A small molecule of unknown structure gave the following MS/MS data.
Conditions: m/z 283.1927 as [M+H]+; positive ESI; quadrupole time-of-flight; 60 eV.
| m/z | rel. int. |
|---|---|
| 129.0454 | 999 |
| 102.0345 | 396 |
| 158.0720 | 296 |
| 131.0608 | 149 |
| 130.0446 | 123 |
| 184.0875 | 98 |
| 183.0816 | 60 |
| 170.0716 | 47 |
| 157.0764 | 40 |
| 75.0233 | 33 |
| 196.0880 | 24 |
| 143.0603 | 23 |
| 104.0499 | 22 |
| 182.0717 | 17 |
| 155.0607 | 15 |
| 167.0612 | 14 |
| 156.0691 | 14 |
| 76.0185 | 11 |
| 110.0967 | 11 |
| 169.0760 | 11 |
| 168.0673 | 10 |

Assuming [M+H]+, what neutral mass results? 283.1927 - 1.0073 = 282.1854 Da.
12 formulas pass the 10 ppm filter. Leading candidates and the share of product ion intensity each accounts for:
C17H22N4 +3.5 ppm, 92%
C7H20F2N10 +4.9 ppm, 18%
C9H26N6O2S +5.8 ppm, 12%
C14H26N4S -8.5 ppm, 8%
Top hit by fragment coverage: C17H22N4 [+3.5 ppm, RDBE 9]
Sub-formulas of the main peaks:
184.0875 C11H10N3+, loss of C6H13N
183.0816 C11H9N3+, loss of C6H14N
170.0716 C10H8N3+, loss of C7H15N
158.0720 C9H8N3+, loss of C8H15N
157.0764 C10H9N2+, loss of C7H14N2
131.0608 C8H7N2+, loss of C9H16N2
129.0454 C8H5N2+, loss of C9H18N2
Verdict: c1ccc2nc(N3CCC(N4CCCC4)CC3)cnc2c1 (formula C17H22N4).
